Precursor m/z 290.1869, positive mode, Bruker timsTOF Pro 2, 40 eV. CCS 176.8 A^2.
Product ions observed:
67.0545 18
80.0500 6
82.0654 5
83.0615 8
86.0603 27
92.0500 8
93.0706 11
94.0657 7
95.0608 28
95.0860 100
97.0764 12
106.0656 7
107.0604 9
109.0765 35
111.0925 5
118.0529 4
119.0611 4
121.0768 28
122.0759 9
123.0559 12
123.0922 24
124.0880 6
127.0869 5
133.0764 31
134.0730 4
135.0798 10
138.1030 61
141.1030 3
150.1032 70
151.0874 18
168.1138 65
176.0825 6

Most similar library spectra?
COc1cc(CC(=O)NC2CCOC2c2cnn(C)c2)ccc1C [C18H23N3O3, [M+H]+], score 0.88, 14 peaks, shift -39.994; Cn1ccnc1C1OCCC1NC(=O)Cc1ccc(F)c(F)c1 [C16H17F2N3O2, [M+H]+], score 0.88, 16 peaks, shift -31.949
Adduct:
[M+H]+
Provide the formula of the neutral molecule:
C16H23N3O2
What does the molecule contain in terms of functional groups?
amide; pyrazole
Tentative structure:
Cn1cc(C2OCCC2NC(=O)CC2=CCCCC2)cn1
